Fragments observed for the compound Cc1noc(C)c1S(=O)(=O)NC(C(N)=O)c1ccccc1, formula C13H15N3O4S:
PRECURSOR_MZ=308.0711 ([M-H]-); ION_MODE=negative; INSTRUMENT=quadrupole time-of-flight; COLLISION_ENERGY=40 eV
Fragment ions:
> 63.963 2 (O2S-)
> 64.969 3 (HO2S-)
> 79.957 3 (O3S-)
> 96.046 100 (C5H6NO-)
> 118.980 8
> 123.057 7
> 160.007 44 (C5H6NO3S-)
> 265.069 2
Ion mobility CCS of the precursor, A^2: 163.7
